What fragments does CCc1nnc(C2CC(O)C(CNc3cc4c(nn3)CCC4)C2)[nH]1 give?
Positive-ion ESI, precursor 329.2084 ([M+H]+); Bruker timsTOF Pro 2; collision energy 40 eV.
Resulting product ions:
30-100% | 176.1188 / 148.0875 / 136.0877
5-30% | 311.1986 / 164.1191 / 161.0949 / 121.0761
0-5% | 329.2100
Ion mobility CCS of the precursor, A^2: 187.5
